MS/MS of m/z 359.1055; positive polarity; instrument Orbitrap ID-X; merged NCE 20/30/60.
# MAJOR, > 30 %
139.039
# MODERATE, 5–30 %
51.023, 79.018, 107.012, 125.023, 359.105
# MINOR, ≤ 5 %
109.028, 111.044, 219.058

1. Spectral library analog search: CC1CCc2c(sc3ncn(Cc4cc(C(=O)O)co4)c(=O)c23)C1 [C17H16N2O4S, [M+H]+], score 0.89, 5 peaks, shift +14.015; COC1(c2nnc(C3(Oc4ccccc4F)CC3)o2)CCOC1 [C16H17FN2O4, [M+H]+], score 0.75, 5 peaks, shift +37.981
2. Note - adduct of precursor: [M+H]+
3. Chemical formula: C18H18N2O4S
4. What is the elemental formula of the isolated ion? C18H19N2O4S+
5. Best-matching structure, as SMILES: COC(=O)c1coc(Cn2cnc3sc4c(c3c2=O)CCC(C)C4)c1
